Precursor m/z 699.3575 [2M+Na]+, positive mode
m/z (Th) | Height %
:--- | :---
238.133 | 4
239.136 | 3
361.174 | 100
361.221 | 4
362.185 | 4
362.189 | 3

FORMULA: C18H22N6O
FRAGMENTS: 361.174 C18H22N6NaO+
RDBE: 11
SMILES: O=C(NCc1cc[nH]n1)NCc1nccn1CCCc1ccccc1
NAME: 1-{[1-(3-phenylpropyl)-1H-imidazol-2-yl]methyl}-3-[(1H-pyrazol-3-yl)methyl]urea
INSTRUMENT: Bruker timsTOF Pro 2
COLLISION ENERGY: 40 eV
CCS: 259.4
